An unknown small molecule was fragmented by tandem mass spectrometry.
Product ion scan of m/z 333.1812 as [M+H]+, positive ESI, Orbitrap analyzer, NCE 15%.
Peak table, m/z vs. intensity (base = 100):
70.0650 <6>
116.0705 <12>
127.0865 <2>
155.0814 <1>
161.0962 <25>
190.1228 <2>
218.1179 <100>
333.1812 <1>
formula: C18H24N2O4
groups: carboxylic acid; amide; benzene ring
smiles: C1(C(NC(=O)CNC(=O)c2ccc(C(C)(C)C)cc2)C(=O)O)CC1
